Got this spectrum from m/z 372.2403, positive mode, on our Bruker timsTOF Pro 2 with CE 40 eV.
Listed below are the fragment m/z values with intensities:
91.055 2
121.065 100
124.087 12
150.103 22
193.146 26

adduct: [M+H]+
candidate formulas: C20H29N5O2 (+2.4 ppm), C12H33N7O4S (+4.2 ppm), C17H30F5N3 (-8.0 ppm); 30 CHNOPSFCl formulas within 10 ppm
formula: C20H29N5O2
fragments: 193.146 C10H17N4+; 150.103 C8H12N3+; 124.087 C6H10N3+; 121.065 C8H9O+
diagnostic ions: 121.065 = methoxybenzyl, 91.055 = benzyl/tropylium
smiles: CCn1cnnc1C1CCCN(CC(=O)N(C)Cc2ccc(OC)cc2)C1
